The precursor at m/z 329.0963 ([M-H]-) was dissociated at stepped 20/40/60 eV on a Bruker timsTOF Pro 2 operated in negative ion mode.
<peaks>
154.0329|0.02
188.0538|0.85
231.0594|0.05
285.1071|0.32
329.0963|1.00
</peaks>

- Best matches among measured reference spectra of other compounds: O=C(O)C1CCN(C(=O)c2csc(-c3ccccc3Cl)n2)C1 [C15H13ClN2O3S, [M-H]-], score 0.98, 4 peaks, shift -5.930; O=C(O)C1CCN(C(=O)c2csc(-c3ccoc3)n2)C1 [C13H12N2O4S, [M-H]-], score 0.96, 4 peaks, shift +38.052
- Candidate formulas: C17H18N2O3S (-0.7 ppm), C20H14F4 (+1.3 ppm), C15H12F2N6O (-1.5 ppm), C7H14ClF3N10 (-2.4 ppm), C10H21ClFN4O3P (+3.6 ppm); 75 CHNOPSFCl formulas within 10 ppm
- From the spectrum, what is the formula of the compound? C17H18N2O3S
- formula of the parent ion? C17H17N2O3S-
- Which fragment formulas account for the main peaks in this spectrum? 285.1071 C16H17N2OS-, 231.0594 C12H11N2OS-, 188.0538 C11H10NS-
- Predicted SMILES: O=C(O)C1CCN(C(=O)c2csc(CCc3ccccc3)n2)C1
